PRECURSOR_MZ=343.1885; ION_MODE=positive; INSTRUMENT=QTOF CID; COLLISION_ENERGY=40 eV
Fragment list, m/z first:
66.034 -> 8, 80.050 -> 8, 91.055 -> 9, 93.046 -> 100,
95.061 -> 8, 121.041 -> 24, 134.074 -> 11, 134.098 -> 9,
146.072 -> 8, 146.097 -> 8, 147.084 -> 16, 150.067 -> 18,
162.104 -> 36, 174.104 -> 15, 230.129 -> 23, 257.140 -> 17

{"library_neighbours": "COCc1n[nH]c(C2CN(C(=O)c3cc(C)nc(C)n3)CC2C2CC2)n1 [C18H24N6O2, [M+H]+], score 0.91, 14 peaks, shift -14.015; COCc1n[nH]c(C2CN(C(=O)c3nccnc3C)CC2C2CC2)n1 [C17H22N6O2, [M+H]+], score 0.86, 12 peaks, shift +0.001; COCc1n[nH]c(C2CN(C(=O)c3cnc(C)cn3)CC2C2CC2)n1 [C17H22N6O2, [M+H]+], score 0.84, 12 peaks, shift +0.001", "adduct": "[M+H]+", "formula": "C17H22N6O2", "name": "4-[(3R,4R)-3-cyclopropyl-4-[3-(methoxymethyl)-1H-1,2,4-triazol-5-yl]pyrrolidine-1-carbonyl]-6-methylpyrimidine", "smiles": "COCc1n[nH]c(C2CN(C(=O)c3cc(C)ncn3)CC2C2CC2)n1"}
